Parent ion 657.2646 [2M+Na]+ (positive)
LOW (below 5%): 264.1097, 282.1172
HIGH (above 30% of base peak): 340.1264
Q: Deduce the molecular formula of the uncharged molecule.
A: C16H19N3O4
Q: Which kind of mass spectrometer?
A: Bruker timsTOF Pro 2
Q: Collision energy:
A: 60 eV
Q: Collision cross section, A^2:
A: 262.2
